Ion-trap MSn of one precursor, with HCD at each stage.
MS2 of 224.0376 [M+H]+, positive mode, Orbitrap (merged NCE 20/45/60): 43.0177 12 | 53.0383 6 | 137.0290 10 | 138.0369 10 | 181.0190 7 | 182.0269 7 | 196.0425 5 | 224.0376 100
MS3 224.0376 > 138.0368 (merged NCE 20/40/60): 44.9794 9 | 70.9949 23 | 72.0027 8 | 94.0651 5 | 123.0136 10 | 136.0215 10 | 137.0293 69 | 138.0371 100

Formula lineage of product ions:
C10H10NO3S+ -(C3H2O3)-> C7H8NS+
1. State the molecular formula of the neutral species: C10H9NO3S
2. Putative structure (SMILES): Cc1ccc(-c2nc(C)c(C(=O)O)s2)o1
